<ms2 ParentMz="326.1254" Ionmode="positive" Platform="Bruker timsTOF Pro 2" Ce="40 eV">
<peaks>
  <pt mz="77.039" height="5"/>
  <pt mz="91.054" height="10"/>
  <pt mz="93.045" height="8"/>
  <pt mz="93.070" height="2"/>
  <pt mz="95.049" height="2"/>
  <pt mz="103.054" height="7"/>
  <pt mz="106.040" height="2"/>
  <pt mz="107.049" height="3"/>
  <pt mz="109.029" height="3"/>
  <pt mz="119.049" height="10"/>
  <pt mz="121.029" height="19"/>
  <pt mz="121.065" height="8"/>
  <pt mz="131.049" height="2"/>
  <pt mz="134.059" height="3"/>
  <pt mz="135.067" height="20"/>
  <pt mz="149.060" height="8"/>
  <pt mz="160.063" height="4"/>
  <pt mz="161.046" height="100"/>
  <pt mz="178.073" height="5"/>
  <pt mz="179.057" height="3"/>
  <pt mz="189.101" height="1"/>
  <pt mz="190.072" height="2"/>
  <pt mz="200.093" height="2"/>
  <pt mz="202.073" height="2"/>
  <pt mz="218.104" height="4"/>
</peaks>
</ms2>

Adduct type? [M+H]+
Theoretical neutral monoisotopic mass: 325.1175
Formula, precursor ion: C16H16N5O3+
Identify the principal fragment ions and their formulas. 161.046 C7H5N4O+, 135.067 C6H7N4+, 121.029 C7H5O2+, 119.049 C8H7O+, 91.054 C7H7+
Write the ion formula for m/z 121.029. C7H5O2+
Neutral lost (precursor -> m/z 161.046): C9H11NO2
Characteristic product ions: 77.039 = phenyl
Determine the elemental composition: C16H15N5O3
Ring/double-bond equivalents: 12
Substructure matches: amide; benzene ring; pyrimidine
Enter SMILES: Cc1ccnc2nc(C(=O)NCC3COc4ccccc4O3)nn12
